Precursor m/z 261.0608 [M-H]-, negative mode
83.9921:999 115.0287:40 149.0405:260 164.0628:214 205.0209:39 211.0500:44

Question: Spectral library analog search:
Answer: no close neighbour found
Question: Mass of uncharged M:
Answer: 262.0688
Question: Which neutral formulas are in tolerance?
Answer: C11H13ClF2N2O (-1.4 ppm), C8H16F2O5S (-2.2 ppm), C12H11FN4S (-2.9 ppm), C12H8F2N4O (+5.6 ppm), C10H18Cl2F2O (-8.4 ppm); 28 CHNOPSFCl formulas within 10 ppm
Question: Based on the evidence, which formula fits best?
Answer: C12H11FN4S
Question: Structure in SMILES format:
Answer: Fc1cccc2c1nc(NCc1cscn1)n2C
Question: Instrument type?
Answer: Bruker timsTOF Pro 2
Question: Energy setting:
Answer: 40 eV
Question: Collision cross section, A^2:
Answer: 157.9
